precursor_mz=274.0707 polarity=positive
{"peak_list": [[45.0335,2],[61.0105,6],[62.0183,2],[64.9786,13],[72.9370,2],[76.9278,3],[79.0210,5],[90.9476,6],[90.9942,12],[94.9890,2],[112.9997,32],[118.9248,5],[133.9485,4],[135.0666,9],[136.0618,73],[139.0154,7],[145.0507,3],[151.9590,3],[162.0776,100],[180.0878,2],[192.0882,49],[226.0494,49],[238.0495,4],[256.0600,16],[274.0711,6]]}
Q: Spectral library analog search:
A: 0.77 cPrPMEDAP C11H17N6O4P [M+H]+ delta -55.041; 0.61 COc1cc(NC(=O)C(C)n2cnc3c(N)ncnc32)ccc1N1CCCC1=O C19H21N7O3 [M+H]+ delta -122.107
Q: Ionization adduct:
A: [M+H]+
Q: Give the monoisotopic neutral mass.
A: 273.0627
Q: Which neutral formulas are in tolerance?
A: C12H13F2NO2S (-0.3 ppm), C14H11NO5 (-1.1 ppm), C8H12N5O4P (+2.7 ppm), C15H12FNOS (+3.9 ppm), C8H20NO3PS2 (+4.4 ppm); 15 CHNOPSFCl formulas within 5 ppm
Q: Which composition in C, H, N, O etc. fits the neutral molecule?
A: C8H12N5O4P
Q: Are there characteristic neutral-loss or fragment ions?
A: 136.0618 = protonated adenine
Q: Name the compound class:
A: Purines and purine derivatives
Q: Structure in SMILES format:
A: Nc1ncnc2c1ncn2CCOCP(=O)(O)O
Q: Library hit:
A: Adefovir
Q: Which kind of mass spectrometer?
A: Orbitrap ID-X
Q: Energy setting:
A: 45% (normalized)
